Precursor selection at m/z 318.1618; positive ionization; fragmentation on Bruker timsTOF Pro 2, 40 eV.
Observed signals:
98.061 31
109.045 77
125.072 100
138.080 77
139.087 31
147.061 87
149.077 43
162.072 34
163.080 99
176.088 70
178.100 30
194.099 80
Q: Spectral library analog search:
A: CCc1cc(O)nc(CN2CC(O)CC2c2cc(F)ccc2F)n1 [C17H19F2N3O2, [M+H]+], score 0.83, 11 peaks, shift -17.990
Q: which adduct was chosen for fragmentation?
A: [M+H]+
Q: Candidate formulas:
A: C11H26Cl2FN5 (-1.3 ppm), C17H20FN3O2 (+1.8 ppm), C9H24FN5O4S (+3.8 ppm), C11H22F3N3O4 (-5.4 ppm), C10H17F2N9O (+6.7 ppm); 29 CHNOPSFCl formulas within 10 ppm
Q: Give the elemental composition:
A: C17H20FN3O2
Q: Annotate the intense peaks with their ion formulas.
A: 194.099 C11H13FNO+; 163.080 C10H10FN+; 147.061 C10H8F+
Q: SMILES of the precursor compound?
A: C(c1nc(O)cc(CC)n1)N1CC(O)CC1c1cccc(F)c1
